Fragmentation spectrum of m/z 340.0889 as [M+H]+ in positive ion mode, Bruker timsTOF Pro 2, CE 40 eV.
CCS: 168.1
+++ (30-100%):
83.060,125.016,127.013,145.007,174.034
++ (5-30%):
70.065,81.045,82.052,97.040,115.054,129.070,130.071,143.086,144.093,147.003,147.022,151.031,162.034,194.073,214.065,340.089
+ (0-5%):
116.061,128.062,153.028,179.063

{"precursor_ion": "C15H19ClN3O2S+", "formula": "C15H18ClN3O2S", "rdbe": "8", "groups": "sulfonamide; benzene ring; pyrrolidine; pyrazole; aryl chloride", "smiles": "C1CCN(S(=O)(=O)c2ccnn2C)C1Cc1ccccc1Cl", "name": "5-({2-[(2-chlorophenyl)methyl]pyrrolidin-1-yl}sulfonyl)-1-methyl-1H-pyrazole"}
